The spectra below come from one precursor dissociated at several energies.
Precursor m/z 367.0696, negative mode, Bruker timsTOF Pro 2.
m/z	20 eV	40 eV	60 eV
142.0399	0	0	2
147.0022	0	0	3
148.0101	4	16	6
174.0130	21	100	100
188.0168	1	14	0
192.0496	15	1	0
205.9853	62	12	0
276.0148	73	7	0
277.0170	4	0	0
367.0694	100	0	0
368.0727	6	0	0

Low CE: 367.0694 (C18H15N4OS2-) most intense. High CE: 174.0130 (C8H4N3S-) most intense.
Adduct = [M-H]-
Fragments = 276.0148 C11H8N4OS2-; 205.9853 C8H4N3S2-; 192.0496 C10H10NOS-; 174.0130 C8H4N3S-
Formula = C18H16N4OS2
Smiles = c1ccccc1CNC(=O)C(C)Sc1nnc2sc3ccccc3n12
